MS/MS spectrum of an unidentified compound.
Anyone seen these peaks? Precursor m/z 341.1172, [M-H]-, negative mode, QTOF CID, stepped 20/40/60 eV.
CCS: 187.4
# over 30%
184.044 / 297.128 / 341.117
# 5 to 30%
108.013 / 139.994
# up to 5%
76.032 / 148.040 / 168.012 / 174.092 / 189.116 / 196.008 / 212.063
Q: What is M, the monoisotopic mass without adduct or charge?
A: 342.1249
Q: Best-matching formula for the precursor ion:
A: C15H21N2O5S-
Q: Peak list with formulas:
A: 297.128 C14H21N2O3S-; 184.044 C8H10NO2S-; 139.994 C6H4O2S-
Q: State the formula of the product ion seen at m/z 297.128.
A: C14H21N2O3S-
Q: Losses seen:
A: CO2 (carbon dioxide) to 297.128
Q: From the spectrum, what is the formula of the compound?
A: C15H22N2O5S
Q: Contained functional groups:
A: carboxylic acid; amide; sulfonamide; benzene ring
Q: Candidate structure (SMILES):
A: CN(C)S(=O)(=O)c1ccc(C(=O)NC(C(=O)O)C(C)(C)C)cc1
